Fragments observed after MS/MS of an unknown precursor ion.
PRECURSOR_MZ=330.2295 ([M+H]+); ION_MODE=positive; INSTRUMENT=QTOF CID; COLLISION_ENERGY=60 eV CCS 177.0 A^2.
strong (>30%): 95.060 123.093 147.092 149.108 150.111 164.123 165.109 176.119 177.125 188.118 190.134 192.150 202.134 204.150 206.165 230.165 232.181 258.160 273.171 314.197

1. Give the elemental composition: C18H27N5O
2. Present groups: aniline nitrogen, piperidine, pyrimidine
3. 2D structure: Cc1noc(C2CCCN(c3nc(C(C)(C)C)nc(C)c3C)C2)n1
